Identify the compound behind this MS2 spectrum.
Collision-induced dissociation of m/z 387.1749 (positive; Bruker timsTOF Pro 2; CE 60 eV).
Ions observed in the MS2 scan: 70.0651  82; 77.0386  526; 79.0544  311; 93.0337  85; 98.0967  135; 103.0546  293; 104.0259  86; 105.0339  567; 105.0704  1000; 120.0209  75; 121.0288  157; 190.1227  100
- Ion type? [M+H]+
- Mass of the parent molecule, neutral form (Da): 386.1664
- Parent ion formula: C21H27N2O3S+
- What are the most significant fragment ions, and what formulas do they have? 105.0704 C8H9+, 105.0339 C7H5O+, 104.0259 C7H4O+, 103.0546 C8H7+, 98.0967 C6H12N+, 79.0544 C6H7+, 77.0386 C6H5+, 70.0651 C4H8N+
- Ion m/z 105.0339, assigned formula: C7H5O+
- The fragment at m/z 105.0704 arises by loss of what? C13H18N2O3S
- Anything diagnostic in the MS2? 105.0339 = benzoyl, 77.0386 = phenyl
- Which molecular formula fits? C21H26N2O3S
- What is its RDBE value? 10
- Annotated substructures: amide; sulfonamide; benzene ring
- Structure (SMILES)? O=C(NCCc1ccccc1)c1cccc(S(=O)(=O)N2CCCCCC2)c1
